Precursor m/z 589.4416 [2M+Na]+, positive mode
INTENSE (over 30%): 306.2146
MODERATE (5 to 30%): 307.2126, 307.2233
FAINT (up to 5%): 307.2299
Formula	C15H29N3O2
Fragments	306.2146 C15H29N3NaO2+
Instrument	Bruker timsTOF Pro 2
Collision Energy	20 eV
Ccs	256.8
